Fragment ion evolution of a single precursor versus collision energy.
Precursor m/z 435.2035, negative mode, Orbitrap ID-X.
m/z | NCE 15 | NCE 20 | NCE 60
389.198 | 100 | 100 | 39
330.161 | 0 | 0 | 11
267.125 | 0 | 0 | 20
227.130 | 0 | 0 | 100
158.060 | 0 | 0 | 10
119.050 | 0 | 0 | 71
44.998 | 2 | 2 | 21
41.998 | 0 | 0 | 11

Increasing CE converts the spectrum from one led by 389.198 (C23H25N4O2-) to one led by 227.130 (C13H15N4-).
- Identify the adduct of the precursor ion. [M+HCOO]-
- Which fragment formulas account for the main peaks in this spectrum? 389.198 C23H25N4O2-; 330.161 C21H20N3O-; 267.125 C15H15N4O-; 227.130 C13H15N4-; 158.060 C8H6N4-; 119.050 C8H7O-; 41.998 CNO-
- What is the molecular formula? C23H26N4O2
- Compound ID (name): 3-(4-METHOXYPHENYL)-N-[4-(PIPERIDIN-1-YL)QUINAZOLIN-6-YL]PROPANAMIDE
- Give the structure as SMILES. COc1ccc(CCC(=O)Nc2ccc3ncnc(N4CCCCC4)c3c2)cc1
